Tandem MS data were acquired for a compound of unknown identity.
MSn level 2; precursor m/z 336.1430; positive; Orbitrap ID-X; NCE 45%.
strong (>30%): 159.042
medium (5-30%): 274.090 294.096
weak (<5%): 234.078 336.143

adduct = [M+H]+
neutral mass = 335.1358
precursor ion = C16H17F3N5+
fragments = 294.096 C13H11F3N5+; 274.090 C13H10F2N5+; 159.042 C8H6F3+
neutral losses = C3H6 (propene) to 294.096
formula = C16H16F3N5
rdbe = 10
class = Imidazopyrimidines / Purines and purine derivatives
groups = aniline nitrogen; benzene ring; imidazole; pyrimidine; trifluoromethyl
smiles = CC(C)n1cnc2c(NCc3cccc(C(F)(F)F)c3)ncnc21
name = Longdaysin
